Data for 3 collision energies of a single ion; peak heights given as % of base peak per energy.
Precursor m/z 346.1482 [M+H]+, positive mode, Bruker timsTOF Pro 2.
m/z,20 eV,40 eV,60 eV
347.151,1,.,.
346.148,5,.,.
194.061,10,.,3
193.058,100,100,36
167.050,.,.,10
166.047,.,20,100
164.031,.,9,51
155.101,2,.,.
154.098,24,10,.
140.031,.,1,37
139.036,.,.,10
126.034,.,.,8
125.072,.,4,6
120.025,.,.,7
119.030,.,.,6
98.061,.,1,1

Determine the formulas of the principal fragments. 193.058 C10H7F2N2+, 164.031 C9H4F2N+, 154.098 C7H12N3O+. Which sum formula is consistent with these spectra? C17H17F2N5O. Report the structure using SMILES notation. Cc1noc(C2CCN(Cc3c[nH]nc3-c3c(F)cccc3F)C2)n1.
